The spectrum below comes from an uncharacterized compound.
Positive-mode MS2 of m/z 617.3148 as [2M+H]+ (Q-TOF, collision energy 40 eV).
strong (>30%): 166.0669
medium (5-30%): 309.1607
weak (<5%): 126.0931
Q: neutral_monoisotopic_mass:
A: 308.1536
Q: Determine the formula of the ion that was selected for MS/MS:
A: C32H43F2N4O6+
Q: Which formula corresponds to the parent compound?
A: C16H21FN2O3
Q: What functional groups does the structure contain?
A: ester, lactam, aniline nitrogen, benzene ring, aryl fluoride
Q: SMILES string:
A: CCN1CC(COC(=O)c2ccc(N(C)C)cc2F)CC1=O
Q: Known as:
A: (1-ethyl-5-oxopyrrolidin-3-yl)methyl 4-(dimethylamino)-2-fluorobenzoate
